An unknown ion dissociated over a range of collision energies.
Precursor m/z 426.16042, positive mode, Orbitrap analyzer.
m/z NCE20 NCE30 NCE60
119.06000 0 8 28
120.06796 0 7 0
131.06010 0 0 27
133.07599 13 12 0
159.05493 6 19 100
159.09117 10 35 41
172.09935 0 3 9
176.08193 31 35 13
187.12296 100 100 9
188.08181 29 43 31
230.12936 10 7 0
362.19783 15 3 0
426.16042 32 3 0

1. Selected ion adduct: [M+H]+
2. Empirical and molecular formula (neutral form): C21H23N5O3S
3. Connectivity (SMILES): Cc1nc2ccccn2c1C(=O)N1CCC(N2c3ccccc3N(C)S2(=O)=O)CC1
